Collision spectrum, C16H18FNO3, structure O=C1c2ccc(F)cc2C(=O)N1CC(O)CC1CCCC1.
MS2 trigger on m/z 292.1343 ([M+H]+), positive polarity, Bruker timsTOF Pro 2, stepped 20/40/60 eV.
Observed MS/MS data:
67.0541 16 C5H7+
75.0265 4
79.0548 3
81.0689 3 C6H9+
95.0274 4 C6H4F+
95.0838 3 C7H11+
109.1010 26 C8H13+
120.0215 6
120.0250 4 C7H3FN+
122.0165 5 C7H3FO+
123.0239 4 C7H4FO+
148.0154 5
148.0183 12
151.0198 14 C8H4FO2+
151.0239 4
166.0306 22 C8H5FNO2+
178.0300 100 C9H5FNO2+
181.0447 3
274.1240 15 C16H17FNO2+
CCS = 166.8
